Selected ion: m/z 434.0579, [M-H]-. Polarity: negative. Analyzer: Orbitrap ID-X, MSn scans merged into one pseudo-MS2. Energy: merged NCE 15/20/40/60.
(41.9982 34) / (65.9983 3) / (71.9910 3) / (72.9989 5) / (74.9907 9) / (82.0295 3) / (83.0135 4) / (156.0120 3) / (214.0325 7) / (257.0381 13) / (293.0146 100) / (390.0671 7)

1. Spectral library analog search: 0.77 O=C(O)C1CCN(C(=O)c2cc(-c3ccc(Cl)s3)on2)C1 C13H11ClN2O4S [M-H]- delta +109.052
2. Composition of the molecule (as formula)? C19H18ClN3O5S
3. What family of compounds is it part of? Amino acids, peptides, and analogues
4. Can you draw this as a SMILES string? Cc1onc(-c2ccccc2Cl)c1C(=O)NC1C(=O)N2C1SC(C)(C)C2C(=O)O
5. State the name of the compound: cloxacillin
